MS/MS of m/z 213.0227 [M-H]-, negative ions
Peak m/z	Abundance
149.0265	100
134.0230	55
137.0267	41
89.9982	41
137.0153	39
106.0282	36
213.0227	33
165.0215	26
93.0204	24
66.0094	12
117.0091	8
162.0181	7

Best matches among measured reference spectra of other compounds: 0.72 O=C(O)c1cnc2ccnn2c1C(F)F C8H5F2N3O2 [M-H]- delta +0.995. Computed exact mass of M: 214.0302. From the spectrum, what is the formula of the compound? C7H4F2N4O2. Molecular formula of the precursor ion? C7H3F2N4O2-. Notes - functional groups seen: carboxylic acid; pyrimidine. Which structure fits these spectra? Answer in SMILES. O=C(O)c1cnc2ncnn2c1C(F)F. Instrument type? Orbitrap ID-X. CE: 45% (normalized).
